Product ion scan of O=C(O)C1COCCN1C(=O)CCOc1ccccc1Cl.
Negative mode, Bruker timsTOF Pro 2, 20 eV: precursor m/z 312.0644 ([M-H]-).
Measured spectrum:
peaks <- data.frame(mz = c(71.0135, 91.0195, 126.9952, 140.0723, 184.0609),
  intensity = c(0.035, 0.032, 1.000, 0.053, 0.949))
CCS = 238.8
